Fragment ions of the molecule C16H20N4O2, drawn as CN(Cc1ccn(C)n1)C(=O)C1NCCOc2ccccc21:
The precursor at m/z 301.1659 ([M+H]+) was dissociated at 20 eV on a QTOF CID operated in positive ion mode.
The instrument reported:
95.061:10 126.103:28 148.076:100 242.130:3 258.124:3 301.167:6
